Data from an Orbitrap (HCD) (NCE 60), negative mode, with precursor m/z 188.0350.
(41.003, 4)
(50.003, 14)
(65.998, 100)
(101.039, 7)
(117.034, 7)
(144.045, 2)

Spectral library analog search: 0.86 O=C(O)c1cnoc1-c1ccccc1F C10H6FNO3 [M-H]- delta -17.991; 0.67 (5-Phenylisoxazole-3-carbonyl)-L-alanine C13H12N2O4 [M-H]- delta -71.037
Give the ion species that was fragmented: [M-H]-
Formula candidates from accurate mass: C8H9F2NS (-0.5 ppm), C10H7NO3 (-1.7 ppm), C5H8ClN5O (+2.9 ppm)
Best-fit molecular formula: C10H7NO3
Enter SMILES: O=C(O)c1cnoc1-c1ccccc1
